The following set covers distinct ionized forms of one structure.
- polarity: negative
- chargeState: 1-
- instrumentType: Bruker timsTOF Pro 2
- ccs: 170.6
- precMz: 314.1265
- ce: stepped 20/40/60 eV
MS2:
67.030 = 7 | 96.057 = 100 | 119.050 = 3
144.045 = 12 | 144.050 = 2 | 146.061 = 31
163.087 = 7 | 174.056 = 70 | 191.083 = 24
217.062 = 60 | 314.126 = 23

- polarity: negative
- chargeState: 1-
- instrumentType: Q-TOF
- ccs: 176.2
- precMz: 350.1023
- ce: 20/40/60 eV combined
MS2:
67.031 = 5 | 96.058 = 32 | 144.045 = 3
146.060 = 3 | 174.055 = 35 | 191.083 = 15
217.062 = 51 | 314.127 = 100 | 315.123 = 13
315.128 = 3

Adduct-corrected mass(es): 315.1338 from 314.1265 as [M-H]-, 315.1329 from 350.1023 as [M+Cl]-.
Q: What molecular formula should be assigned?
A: C15H17N5O3
Q: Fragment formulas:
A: from the [M-H]- precursor, 217.062 C11H9N2O3-, 191.083 C10H11N2O2-, 174.056 C10H8NO2-, 146.061 C9H8NO-, 96.057 C4H6N3-
Q: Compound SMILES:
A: CC(NC(=O)NCc1cc[nH]n1)c1ccc2c(c1)NC(=O)CO2
